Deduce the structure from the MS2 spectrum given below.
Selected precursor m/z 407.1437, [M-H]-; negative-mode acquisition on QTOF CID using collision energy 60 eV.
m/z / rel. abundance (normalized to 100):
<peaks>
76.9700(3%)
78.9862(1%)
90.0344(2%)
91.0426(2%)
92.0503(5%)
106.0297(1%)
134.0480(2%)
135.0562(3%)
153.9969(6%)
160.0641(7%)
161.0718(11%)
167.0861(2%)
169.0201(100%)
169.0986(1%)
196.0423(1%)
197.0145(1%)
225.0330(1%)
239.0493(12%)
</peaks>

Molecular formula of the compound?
C23H24N2O3S
Please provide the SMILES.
CC(NC(=O)c1ccc(NS(C)(=O)=O)cc1)C(c1ccccc1)c1ccccc1
